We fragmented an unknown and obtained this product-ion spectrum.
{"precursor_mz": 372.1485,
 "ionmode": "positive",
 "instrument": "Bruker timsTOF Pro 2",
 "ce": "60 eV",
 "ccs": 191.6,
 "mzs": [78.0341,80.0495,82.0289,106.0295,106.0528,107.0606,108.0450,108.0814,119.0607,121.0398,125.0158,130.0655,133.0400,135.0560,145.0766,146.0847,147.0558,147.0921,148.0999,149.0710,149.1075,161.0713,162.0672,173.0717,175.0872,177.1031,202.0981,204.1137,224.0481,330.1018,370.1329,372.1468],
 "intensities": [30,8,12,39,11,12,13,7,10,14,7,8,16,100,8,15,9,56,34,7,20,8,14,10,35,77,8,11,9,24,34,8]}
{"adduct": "[M+H]+", "formula": "C20H22ClN3O2", "smiles": "O=C(c1ccc(N2CCCC2)nc1)N1CCOC(c2ccc(Cl)cc2)C1"}
